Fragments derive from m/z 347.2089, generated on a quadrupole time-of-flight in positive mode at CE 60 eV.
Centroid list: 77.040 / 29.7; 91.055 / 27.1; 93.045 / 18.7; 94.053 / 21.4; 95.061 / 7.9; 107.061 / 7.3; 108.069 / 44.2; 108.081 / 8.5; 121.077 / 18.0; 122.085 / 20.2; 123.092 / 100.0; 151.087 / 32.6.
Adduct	[M+H]+
Neutral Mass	346.2005
Precursor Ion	C18H27N4O3+
Fragments	151.087 C8H11N2O+, 123.092 C7H11N2+, 108.069 C6H8N2+, 91.055 C7H7+, 77.040 C6H5+
Formula	C18H26N4O3
Rdbe	8
Groups	amide; piperidine
Smiles	CCc1cc(C(=O)N2CCC(C3CCC(C(N)=O)O3)CC2)c(C)nn1
